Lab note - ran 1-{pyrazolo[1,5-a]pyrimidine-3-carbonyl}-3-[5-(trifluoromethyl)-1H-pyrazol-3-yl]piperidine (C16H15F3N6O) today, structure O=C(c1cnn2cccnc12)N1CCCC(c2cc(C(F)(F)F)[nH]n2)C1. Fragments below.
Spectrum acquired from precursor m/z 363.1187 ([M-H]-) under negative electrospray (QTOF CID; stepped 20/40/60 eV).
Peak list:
LOW ABUNDANCE (up to 5%): m/z 107.061 / 264.052
LESS ABUNDANT (5 to 30%): m/z 118.042 / 161.032
ABUNDANT (over 30%): m/z 218.091 / 363.117
CCS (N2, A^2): 189.3
